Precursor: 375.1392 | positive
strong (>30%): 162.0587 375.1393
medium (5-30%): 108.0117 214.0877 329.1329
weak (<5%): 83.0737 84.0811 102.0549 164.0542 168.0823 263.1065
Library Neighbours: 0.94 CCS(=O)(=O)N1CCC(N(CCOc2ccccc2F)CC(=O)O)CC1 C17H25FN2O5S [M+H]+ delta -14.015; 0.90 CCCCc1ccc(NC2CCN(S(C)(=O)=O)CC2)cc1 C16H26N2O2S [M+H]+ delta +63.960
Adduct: [M+H]+
Formula: C16H23FN2O5S
Fragments: 214.0877 C10H13FNO3+; 162.0587 C6H12NO2S+; 108.0117 C2H6NO2S+
Rdbe: 6
Smiles: CS(=O)(=O)N1CCC(N(CCOc2ccc(F)cc2)CC(=O)O)CC1
Instrument: Bruker timsTOF Pro 2
Collision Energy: 20 eV
Ccs: 187.2
